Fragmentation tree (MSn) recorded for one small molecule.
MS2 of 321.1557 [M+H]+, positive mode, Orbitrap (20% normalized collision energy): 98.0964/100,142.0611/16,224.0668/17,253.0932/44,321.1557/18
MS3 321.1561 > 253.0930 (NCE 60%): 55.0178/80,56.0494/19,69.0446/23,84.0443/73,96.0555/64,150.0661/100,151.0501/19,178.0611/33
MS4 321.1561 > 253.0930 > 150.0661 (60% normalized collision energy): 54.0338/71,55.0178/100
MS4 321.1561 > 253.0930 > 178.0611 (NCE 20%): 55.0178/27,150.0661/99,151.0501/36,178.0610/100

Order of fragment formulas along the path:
C15H21N4O4+ -(C5H8)-> C10H13N4O4+ -(C3H5NO3)-> C7H8N3O+
C15H21N4O4+ -(C5H8)-> C10H13N4O4+ -(C2H5NO2)-> C8H8N3O2+
formula: C15H20N4O4
smiles: O=C(O)Cn1cc(NC(=O)C2CC(=O)N(C3CCCC3)C2)cn1
